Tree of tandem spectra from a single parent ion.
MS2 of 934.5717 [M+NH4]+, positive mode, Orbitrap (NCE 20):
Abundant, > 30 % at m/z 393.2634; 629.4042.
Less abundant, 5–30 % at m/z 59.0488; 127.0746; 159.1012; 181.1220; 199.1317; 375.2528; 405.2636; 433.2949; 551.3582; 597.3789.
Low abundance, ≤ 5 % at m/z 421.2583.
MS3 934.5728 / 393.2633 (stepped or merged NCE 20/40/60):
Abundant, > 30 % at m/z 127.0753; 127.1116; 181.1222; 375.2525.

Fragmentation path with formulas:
C47H84NO17+, minus C24H47NO12 gives C23H37O5+
Formula: C47H80O17
Class: Organic oxygen compounds > Organooxygen compounds
Np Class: Polyketides / Polyethers / Polyether ionophores
Smiles: COC1CC(OC2CC(C3OC(C)(O)C(C)CC3C)OC2C2(C)CCC(C3(C)CCC4(CC(O)C(C)C(C(C)C5OC(O)(CC(=O)O)C(C)C(OC)C5OC)O4)O3)O2)OC(C)C1OC
Reported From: Actinomadura yumaensis
